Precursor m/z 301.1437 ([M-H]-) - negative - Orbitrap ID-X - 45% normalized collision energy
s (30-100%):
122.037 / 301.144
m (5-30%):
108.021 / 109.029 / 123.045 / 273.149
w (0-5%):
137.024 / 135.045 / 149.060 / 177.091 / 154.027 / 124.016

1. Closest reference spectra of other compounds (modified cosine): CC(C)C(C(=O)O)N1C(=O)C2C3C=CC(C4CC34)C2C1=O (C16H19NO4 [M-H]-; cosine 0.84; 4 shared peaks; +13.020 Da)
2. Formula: C18H22O4
3. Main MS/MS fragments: 273.149 C17H21O3-, 123.045 C7H7O2-, 122.037 C7H6O2-, 109.029 C6H5O2-, 108.021 C6H4O2-
4. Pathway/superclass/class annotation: Shikimates and Phenylpropanoids / Lignans / Dibenzylbutane lignans
5. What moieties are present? phenol, benzene ring
6. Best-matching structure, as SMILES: CC(Cc1ccc(O)c(O)c1)C(C)Cc1ccc(O)c(O)c1
7. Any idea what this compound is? Masoprocol
